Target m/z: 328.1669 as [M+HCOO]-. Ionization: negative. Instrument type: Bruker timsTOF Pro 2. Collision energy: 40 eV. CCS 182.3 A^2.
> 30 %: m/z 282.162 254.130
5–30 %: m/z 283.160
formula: C17H21N3O
precursor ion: C18H22N3O3-
fragments: 282.162 C17H20N3O-, 254.130 C15H16N3O-
groups: amide; benzene ring; pyrazole
smiles: Cc1ccc(C2(CNC(=O)c3cc[nH]n3)CCC2)cc1C
